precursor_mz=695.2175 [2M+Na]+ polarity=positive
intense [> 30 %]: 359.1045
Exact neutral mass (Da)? 336.1144. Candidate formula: C16H20N2O4S. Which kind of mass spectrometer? Bruker timsTOF Pro 2. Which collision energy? stepped 20/40/60 eV. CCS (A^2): 267.1.
